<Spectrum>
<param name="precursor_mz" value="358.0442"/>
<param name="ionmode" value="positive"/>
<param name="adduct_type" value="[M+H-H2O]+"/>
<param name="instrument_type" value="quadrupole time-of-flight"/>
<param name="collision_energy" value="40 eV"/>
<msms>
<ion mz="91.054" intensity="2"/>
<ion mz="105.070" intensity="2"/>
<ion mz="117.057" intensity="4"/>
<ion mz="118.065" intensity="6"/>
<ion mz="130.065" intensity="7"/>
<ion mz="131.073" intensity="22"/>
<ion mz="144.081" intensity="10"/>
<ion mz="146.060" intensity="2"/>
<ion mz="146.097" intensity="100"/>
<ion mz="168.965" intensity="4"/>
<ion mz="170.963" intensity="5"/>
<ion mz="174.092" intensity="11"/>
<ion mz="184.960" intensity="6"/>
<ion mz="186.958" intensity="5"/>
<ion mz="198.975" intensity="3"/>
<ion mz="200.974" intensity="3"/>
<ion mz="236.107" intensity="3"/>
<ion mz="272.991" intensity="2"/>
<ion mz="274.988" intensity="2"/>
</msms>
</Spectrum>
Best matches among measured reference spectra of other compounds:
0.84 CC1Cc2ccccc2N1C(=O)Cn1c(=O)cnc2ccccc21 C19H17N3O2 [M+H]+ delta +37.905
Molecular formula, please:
C18H18BrNO3
Fragment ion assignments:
174.092 C11H12NO+, 146.097 C10H12N+, 144.081 C10H10N+, 131.073 C9H9N+, 130.065 C9H8N+
Suggested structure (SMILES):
CC1Cc2ccccc2N1C(=O)COc1ccc(Br)cc1CO
Name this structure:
2-[4-bromo-2-(hydroxymethyl)phenoxy]-1-(2-methyl-2,3-dihydro-1H-indol-1-yl)ethan-1-one
